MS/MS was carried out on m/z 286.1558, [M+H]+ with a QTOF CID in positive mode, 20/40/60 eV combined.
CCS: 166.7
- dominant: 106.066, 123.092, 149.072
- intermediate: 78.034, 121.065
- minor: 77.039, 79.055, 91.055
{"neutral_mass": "285.1477", "fragments": "149.072 C8H9N2O+, 123.092 C7H11N2+, 121.065 C8H9O+, 106.066 C7H8N+, 78.034 C5H4N+", "formula": "C16H19N3O2", "rdbe": "9", "smiles": "c1ccc(C(C)NC(=O)NCc2cccc(OC)c2)nc1"}
